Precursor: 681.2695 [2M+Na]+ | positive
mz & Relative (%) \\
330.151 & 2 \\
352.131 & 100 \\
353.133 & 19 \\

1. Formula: C14H23N3O4S
2. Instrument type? Bruker timsTOF Pro 2
3. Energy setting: stepped 20/40/60 eV
4. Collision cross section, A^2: 244.3
